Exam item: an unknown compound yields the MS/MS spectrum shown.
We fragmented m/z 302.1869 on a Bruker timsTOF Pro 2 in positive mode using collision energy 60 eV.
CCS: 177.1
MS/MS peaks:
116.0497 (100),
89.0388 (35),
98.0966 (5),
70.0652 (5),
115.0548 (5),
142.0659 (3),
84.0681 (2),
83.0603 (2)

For [M+H]+ the neutral molecule weighs 302.1869 - 1.0073 = 301.1796.
Candidates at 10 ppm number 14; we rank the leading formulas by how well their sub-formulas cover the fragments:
C17H23N3O2 +2.0 ppm, 100%
C10H23N9S -0.3 ppm, 32%
C10H20FN9O +7.1 ppm, 32%
Going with C17H23N3O2 here - most fragments fit it, +2.0 ppm off, RDBE 8.
How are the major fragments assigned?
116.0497 C8H6N+, loss of C9H18N2O2
98.0966 C6H12N+, loss of C11H12N2O2
89.0388 C7H5+, loss of C10H19N3O2
70.0652 C4H8N+, loss of C13H16N2O2
Observed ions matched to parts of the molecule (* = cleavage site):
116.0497 *Cc1ccc(C#N)cc1
89.0388 *Cc1ccc(*)cc1
Identified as CCC(O)CN1CCN(C(=O)Cc2ccc(C#N)cc2)CC1 (molecular formula C17H23N3O2).
